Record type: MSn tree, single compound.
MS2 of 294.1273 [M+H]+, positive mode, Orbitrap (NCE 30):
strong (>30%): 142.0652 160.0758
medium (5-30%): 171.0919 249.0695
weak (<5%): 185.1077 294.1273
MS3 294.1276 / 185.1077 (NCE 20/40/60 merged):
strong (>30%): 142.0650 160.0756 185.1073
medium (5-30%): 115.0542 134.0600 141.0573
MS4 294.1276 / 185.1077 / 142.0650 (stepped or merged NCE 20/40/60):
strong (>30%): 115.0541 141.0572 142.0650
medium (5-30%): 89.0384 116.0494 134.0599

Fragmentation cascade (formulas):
C14H20N3O2S+, minus C2H7NO2S gives C12H13N2+, minus C2H5N gives C10H8N+
Question: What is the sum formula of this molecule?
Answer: C14H19N3O2S
Question: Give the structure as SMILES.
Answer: c1ccnc2c(CNCCS(=O)(=O)N(C)C)cccc12
